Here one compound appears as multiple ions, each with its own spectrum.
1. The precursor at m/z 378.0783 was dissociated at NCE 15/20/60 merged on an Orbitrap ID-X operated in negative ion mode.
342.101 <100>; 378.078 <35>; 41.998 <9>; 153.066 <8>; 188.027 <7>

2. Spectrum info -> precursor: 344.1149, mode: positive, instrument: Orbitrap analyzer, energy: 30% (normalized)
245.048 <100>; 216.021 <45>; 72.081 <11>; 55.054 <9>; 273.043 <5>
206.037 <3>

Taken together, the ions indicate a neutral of 343.1089 from 378.0783 as [M+Cl]-, 343.1076 from 344.1149 as [M+H]+.
Q: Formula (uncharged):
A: C18H18ClN3O2
Q: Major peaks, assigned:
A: from the [M+Cl]- precursor, 342.101 C18H17ClN3O2-, 188.027 C11H7ClN-, 41.998 CNO-
Q: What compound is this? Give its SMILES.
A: O=C(CNC(=O)c1cncc(-c2ccc(Cl)cc2)c1)NCC1CC1
